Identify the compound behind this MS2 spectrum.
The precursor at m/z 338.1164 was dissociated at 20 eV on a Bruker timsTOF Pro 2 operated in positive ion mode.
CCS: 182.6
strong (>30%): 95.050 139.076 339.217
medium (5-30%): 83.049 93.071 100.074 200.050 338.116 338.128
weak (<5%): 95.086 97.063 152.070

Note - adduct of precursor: [M+H-H2O]+. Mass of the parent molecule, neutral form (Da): 355.1187. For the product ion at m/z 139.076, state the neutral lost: C9H10ClNO2. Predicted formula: C17H22ClNO5. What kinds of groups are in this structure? carboxylic acid, amide, benzene ring, aryl chloride. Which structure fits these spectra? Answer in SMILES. Cc1ccc(Cl)c(OCC(=O)NCC(C(=O)O)C2CCOCC2)c1.
